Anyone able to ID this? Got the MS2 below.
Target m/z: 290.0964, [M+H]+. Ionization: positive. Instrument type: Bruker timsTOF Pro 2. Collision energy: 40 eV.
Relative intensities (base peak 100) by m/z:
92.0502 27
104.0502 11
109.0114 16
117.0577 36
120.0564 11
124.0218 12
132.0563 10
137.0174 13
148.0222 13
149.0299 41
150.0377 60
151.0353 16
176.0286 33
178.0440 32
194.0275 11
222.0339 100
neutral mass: 289.0885
precursor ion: C14H16N3O2S+
formula: C14H15N3O2S
groups: carboxylic acid; pyrazole; thiazole
smiles: O=C(O)c1cnc(C=Cc2ccnn2CC2CCC2)s1
